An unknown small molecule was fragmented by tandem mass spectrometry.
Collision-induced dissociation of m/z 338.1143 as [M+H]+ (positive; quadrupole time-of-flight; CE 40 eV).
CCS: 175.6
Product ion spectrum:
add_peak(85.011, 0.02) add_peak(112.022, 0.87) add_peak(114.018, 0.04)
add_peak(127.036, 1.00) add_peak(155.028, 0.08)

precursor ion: C16H18F2N3OS+
formula: C16H17F2N3OS
smiles: Cc1cnc(CNC(=O)N(Cc2ccc(F)cc2F)C2CC2)s1
